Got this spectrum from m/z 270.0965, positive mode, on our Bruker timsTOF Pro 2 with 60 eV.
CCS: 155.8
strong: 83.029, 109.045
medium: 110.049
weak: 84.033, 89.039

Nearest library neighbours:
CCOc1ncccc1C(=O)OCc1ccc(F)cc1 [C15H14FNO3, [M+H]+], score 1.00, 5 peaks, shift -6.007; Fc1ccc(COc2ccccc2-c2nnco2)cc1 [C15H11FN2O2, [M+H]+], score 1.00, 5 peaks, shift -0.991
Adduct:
[M+H]+
Formula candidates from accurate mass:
C13H16FNO2S (+2.4 ppm), C13H19NOS2 (-5.9 ppm), C8H11N7O4 (+7.3 ppm), C6H13F2N7OS (+8.1 ppm); 18 CHNOPSFCl formulas within 10 ppm
Which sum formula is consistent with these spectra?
C13H16FNO2S
Top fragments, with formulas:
109.045 C7H6F+, 89.039 C7H5+
Detected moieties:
amide; benzene ring; aryl fluoride
Substance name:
N-(cyclopropylmethyl)-2-[(2-fluorophenyl)methanesulfinyl]acetamide
Predicted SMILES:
O=C(CS(=O)Cc1ccccc1F)NCC1CC1
